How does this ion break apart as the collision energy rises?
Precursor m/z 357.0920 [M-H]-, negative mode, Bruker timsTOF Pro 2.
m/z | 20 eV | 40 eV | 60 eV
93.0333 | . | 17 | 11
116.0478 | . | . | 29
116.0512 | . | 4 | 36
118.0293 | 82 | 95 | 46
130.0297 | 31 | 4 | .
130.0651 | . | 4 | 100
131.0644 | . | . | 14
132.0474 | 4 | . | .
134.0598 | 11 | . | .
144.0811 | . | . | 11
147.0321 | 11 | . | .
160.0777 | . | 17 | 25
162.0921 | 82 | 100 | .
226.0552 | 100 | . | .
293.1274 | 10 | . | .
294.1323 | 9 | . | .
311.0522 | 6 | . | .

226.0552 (C10H12NO3S-) rules the low-energy spectrum, and 130.0651 (C9H8N-) rules the high-energy one.
Question: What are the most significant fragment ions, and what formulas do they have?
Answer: 226.0552 C10H12NO3S-; 162.0921 C10H12NO-; 160.0777 C10H10NO-; 144.0811 C10H10N-; 134.0598 C8H8NO-; 130.0651 C9H8N-; 130.0297 C8H4NO-; 118.0293 C7H4NO-
Question: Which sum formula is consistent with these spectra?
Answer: C18H18N2O4S
Question: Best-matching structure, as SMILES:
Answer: O=S(=O)(Cc1noc2ccccc12)N1CC(CO)Cc2ccccc21
